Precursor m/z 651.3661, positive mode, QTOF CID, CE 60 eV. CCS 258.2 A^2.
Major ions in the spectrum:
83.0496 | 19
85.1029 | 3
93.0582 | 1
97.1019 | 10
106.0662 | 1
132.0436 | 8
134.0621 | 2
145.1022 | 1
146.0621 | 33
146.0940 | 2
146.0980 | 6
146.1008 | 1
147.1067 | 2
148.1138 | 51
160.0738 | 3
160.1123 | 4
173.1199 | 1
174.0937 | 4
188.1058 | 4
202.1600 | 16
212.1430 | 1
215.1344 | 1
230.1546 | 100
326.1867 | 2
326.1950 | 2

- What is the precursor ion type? [2M+H]+
- Neutral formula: C19H23N3O2
- Structure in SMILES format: CC1(C)C(C(=O)Nc2cccc(Cn3cccnc3=O)c2)C1(C)C
